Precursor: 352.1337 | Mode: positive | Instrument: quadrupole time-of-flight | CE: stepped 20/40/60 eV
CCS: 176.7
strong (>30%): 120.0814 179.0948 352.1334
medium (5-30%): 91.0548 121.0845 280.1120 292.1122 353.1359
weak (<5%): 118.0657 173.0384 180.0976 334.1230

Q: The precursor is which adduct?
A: [M+H]+
Q: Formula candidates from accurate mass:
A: C13H22FN3O5S (0.0 ppm), C16H21N3O4S (+3.3 ppm), C19H17F4NO (+5.1 ppm), C11H22ClN7O2S (+5.7 ppm); 73 CHNOPSFCl formulas within 10 ppm
Q: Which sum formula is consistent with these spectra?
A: C16H21N3O4S
Q: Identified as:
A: 3-[N-(2-methylphenyl)-1-ethyl-2-methyl-1H-imidazole-4-sulfonamido]propanoic acid
Q: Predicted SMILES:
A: CCn1cc(S(=O)(=O)N(CCC(=O)O)c2ccccc2C)nc1C
